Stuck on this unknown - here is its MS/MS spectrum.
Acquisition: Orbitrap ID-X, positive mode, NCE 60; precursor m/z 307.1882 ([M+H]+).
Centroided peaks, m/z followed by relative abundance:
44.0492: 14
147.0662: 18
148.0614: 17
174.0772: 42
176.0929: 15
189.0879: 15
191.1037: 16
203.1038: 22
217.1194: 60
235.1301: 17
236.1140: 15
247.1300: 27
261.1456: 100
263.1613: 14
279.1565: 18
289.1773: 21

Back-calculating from [M+H]+, 307.1882 - 1.0073 yields a neutral mass of 306.1809 Da.
At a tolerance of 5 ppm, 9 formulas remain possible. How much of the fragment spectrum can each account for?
C16H25F3O2 +0.8 ppm, 72%
C14H22N6O2 +1.6 ppm, 100%
C14H30N2OS2 +3.2 ppm, 52%
C9H23ClN10 +4.4 ppm, 40%
Assigning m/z 174.0772 as C8H8N5+ works for C14H22N6O2; the same peak has no subformula in C16H25F3O2.
Of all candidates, C14H22N6O2 explains the product ions best (+1.6 ppm, RDBE 7).
Fragment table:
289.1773 C14H21N6O+, loss of water (H2O)
279.1565 C12H19N6O2+, loss of ethylene (C2H4)
261.1456 C12H17N6O+, loss of C2H6O
247.1300 C11H15N6O+, loss of C3H8O
235.1301 C10H15N6O+, loss of C4H8O
217.1194 C10H13N6+, loss of C4H10O2
203.1038 C9H11N6+, loss of C5H12O2
174.0772 C8H8N5+, loss of C6H15NO2
148.0614 C6H6N5+, loss of C8H17NO2
Proposed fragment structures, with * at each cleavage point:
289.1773 *CCN(CC)c1nc(N2CCOCC2)c2cnn(C)c2n1
279.1565 *N(CCO)c1nc(N2CCOCC2)c2cnn(C)c2n1
261.1456 *N(CC)c1nc(N2CCOCC2)c2cnn(C)c2n1
235.1301 *N(*)c1nc(N(CC)CCO)nc2c1cnn2C
Annotation: CCN(CCO)c1nc(N2CCOCC2)c2cnn(C)c2n1, C14H22N6O2
